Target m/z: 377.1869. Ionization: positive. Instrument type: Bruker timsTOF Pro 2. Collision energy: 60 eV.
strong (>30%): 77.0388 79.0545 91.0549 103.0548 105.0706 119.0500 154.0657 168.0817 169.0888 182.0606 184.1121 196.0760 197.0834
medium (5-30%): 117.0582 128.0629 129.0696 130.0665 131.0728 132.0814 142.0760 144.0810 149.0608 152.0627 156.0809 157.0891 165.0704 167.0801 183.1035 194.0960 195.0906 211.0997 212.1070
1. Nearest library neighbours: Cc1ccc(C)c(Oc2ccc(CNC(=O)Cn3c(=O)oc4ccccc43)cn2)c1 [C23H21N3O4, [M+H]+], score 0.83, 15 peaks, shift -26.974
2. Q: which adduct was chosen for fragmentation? [M+H]+
3. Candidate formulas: C23H24N2O3 (+2.5 ppm), C14H31Cl2FN4O2 (-3.2 ppm), C15H31F3N2OS2 (-8.9 ppm), C14H31F2N2O3PS (+9.3 ppm); 76 CHNOPSFCl formulas within 10 ppm
4. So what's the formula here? C23H24N2O3
5. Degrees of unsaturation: 13
6. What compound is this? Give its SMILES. COCc1ccccc1C(=O)NCc1ccc(Oc2cc(C)ccc2C)nc1
